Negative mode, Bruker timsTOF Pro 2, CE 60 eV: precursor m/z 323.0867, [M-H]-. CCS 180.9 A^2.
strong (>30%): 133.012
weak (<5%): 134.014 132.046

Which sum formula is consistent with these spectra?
C18H16N2O2S
Formula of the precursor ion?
C18H15N2O2S-
Main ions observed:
133.012 C8H5S-
Substructures:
amide; benzene ring; thiophene
Can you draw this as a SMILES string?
c1cccc2c(C(=O)Nc3cc(C(=O)NC)ccc3C)csc12
Exam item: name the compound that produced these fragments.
N-[2-methyl-5-(methylcarbamoyl)phenyl]-1-benzothiophene-3-carboxamide
